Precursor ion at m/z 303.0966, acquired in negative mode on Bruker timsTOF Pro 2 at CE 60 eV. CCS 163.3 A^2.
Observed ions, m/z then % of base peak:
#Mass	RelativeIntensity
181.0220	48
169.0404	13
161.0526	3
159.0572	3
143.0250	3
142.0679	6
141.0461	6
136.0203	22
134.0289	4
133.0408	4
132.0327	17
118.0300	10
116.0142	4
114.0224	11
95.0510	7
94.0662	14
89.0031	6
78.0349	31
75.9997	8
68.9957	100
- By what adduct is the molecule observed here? [M-H]-
- Monoisotopic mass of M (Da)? 304.1035
- Give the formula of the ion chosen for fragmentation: C13H14F3N2O3-
- Fragment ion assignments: 181.0220 C8H3F2N2O-; 78.0349 C5H4N-; 68.9957 CF3-
- Propose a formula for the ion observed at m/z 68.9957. CF3-
- Seeing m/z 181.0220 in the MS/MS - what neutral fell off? C5H11FO2
- Provide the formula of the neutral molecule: C13H15F3N2O3
- Hydrogen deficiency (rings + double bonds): 6
- Substructures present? carboxylic acid, amide, pyridine, trifluoromethyl
- What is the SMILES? CCC(C)C(NC(=O)c1ccnc(C(=O)O)c1)C(F)(F)F
- What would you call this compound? 4-[(1,1,1-trifluoro-3-methylpentan-2-yl)carbamoyl]pyridine-2-carboxylic acid
